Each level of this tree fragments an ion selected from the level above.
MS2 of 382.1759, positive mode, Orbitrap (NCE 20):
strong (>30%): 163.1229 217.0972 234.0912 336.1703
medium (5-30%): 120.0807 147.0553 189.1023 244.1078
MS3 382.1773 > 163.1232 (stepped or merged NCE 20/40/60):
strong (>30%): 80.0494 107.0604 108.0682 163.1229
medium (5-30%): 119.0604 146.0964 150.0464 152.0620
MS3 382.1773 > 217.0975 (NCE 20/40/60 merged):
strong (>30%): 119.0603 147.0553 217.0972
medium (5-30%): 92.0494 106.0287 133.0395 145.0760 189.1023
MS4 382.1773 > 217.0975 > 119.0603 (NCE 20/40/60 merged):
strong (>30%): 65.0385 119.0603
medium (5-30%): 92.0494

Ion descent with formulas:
C21H24N3O4+ -(C11H9NO4)-> C10H15N2+
C21H24N3O4+ -(C9H11NO2)-> C12H13N2O2+ -(C5H6O2)-> C7H7N2+
Which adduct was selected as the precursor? [M+H]+. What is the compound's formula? C21H23N3O4. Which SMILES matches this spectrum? CC(C)C1C(=O)Nc2ccccc2N1C(=O)NC(Cc1ccccc1)C(=O)O.
